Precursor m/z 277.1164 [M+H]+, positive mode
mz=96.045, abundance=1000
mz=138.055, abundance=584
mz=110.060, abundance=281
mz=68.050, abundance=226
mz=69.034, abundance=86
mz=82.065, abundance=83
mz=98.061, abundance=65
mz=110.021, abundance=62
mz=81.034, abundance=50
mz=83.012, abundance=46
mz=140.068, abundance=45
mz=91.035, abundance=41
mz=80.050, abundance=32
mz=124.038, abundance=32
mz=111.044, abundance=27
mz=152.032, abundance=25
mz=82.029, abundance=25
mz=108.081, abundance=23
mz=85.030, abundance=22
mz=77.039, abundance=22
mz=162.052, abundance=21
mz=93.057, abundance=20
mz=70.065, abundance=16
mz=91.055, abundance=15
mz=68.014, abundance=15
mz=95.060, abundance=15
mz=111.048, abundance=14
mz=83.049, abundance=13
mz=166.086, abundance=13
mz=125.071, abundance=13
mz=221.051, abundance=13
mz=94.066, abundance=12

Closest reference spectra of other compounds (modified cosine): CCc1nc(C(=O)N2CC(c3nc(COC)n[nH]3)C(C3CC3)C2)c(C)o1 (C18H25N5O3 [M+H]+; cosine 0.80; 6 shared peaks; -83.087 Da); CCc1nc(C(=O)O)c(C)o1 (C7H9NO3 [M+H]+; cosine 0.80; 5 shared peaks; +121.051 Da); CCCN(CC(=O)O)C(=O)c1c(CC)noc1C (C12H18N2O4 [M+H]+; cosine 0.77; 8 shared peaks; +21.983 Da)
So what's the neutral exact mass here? 276.1086
Elemental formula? C12H15F3N2O2
Predicted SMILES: Cc1onc(CC)c1C(=O)N(CC(F)(F)F)C1CC1
Which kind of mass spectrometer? Bruker timsTOF Pro 2
CE: 40 eV
Collision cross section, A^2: 155.1
